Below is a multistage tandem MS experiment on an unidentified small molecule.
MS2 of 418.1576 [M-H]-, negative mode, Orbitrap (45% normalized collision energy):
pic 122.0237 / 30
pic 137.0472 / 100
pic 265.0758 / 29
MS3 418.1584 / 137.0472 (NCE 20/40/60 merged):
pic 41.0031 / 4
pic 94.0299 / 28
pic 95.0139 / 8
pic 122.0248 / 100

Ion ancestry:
C24H21FN3O3-, minus C17H14FN2O gives C7H7NO2-
State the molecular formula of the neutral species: C24H22FN3O3
Structure, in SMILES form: COc1ccc(OC)c(NC(=O)CCc2c(-c3ccc(F)cc3)nc3ccccn23)c1
